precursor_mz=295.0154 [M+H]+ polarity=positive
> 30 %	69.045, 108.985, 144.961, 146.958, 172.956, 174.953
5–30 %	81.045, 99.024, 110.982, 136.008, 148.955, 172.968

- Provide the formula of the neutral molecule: C12H8Cl2N4O
- Peak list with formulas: 144.961 C6H3Cl2+; 108.985 C6H2Cl+; 81.045 C4H5N2+; 69.045 C3H5N2+
- Loss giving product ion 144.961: C6H6N4O
- Calculate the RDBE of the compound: 10
- What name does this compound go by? 2-(2,4-dichlorophenyl)-5-[(1H-imidazol-1-yl)methyl]-1,3,4-oxadiazole
- Inferred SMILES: Clc1ccc(-c2nnc(Cn3ccnc3)o2)c(Cl)c1
- Which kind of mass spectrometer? Bruker timsTOF Pro 2
- Energy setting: 60 eV
- CCS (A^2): 170.8
